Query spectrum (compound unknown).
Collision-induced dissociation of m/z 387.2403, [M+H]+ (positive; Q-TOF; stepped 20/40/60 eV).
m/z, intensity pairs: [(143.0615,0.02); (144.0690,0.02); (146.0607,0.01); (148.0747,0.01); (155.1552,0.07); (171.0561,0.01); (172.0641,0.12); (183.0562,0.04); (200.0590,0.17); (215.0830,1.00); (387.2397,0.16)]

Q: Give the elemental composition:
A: C21H30N4O3
Q: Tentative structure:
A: COc1ccccc1-n1ncc(C(=O)N2CCN(CC(C)(C)O)CC2C)c1C
